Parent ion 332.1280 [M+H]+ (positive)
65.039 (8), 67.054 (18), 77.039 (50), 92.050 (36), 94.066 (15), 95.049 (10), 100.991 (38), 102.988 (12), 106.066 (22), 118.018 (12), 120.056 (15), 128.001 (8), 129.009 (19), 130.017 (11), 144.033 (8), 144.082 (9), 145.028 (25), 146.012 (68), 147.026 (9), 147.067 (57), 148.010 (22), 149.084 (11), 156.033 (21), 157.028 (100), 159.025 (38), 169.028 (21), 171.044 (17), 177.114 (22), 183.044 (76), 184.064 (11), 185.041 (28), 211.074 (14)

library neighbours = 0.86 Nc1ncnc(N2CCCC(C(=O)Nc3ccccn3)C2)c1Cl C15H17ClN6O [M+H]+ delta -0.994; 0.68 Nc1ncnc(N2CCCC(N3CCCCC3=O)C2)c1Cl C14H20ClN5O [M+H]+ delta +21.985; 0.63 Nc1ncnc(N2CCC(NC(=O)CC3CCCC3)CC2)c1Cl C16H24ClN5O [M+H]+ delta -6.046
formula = C16H18ClN5O
fragments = 183.044 C7H8ClN4+, 157.028 C5H6ClN4+, 147.067 C7H7N4+, 92.050 C6H6N+, 77.039 C6H5+
diagnostic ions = 77.039 = phenyl
smiles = Nc1ncnc(N2CCCC(C(=O)Nc3ccccc3)C2)c1Cl
instrument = Bruker timsTOF Pro 2
collision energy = 60 eV
ccs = 176.4
